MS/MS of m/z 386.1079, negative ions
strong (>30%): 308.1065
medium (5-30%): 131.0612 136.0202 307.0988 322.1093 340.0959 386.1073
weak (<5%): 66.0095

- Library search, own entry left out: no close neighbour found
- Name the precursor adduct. [M-H]-
- Give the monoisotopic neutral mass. 387.1165
- Formulas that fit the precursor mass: C14H20F3NO8 (+2.8 ppm), C9H22Cl2F3N7O2 (-3.2 ppm), C18H18FN5O2S (-3.5 ppm); 68 CHNOPSFCl formulas within 5 ppm
- Composition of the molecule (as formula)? C18H18FN5O2S
- Assigned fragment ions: 308.1065 C17H13FN4O-; 307.0988 C17H12FN4O-
- Which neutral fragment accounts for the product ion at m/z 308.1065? CH4NOS
- Proposed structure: COc1cc(F)ccc1-c1ncnc(Nc2cccc(CS(C)(=N)=O)c2)n1
- Molecule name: Atuveciclib
- Instrument: Orbitrap ID-X
- CE: NCE 30%
